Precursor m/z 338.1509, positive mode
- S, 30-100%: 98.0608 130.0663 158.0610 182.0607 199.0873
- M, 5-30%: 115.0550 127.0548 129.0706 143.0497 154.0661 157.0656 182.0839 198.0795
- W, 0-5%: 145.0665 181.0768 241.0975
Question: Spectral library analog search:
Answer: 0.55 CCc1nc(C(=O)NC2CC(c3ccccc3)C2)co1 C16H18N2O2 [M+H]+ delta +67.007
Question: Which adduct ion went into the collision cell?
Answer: [M+H]+
Question: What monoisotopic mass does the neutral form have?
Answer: 337.1426
Question: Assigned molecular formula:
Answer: C19H19N3O3
Question: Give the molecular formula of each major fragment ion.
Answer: 199.0873 C12H11N2O+; 182.0839 C12H10N2+; 157.0656 C11H9O+; 115.0550 C9H7+; 98.0608 C5H8NO+
Question: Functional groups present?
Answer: lactam, benzene ring
Question: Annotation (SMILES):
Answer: O=C1CCCC(Cc2nc(COc3ccc4ccccc4c3)no2)N1
Question: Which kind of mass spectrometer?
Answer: Bruker timsTOF Pro 2
Question: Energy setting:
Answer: 40 eV
Question: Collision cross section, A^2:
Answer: 172.3
